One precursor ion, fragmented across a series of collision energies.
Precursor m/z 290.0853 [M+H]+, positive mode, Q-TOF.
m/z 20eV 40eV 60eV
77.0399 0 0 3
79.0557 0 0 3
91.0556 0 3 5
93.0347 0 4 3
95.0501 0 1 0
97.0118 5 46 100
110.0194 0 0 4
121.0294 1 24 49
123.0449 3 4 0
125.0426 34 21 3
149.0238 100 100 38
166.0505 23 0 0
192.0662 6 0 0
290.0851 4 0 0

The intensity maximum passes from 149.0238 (C8H5O3+) at low energy to 97.0118 (C5H5S+) at high energy.
What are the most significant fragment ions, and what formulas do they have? 166.0505 C8H8NO3+, 149.0238 C8H5O3+, 125.0426 C7H9S+, 121.0294 C7H5O2+, 97.0118 C5H5S+. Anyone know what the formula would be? C15H15NO3S. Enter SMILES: C(c1cccs1)C(C)NC(=O)c1ccc2c(c1)OCO2.
